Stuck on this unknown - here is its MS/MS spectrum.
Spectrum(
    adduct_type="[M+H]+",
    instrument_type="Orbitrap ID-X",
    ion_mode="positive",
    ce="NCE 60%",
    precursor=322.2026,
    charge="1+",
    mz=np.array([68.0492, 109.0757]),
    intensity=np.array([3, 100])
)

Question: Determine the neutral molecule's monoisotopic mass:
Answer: 321.1953
Question: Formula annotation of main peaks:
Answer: 109.0757 C6H9N2+, 68.0492 C4H6N+
Question: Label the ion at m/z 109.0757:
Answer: C6H9N2+
Question: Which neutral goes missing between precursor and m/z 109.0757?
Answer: C13H15N3
Question: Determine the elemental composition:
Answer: C19H23N5
Question: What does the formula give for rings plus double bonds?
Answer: 11
Question: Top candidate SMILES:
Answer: Cc1nn(C)cc1CN1CC(n2c(C3CC3)nc3ccccc32)C1
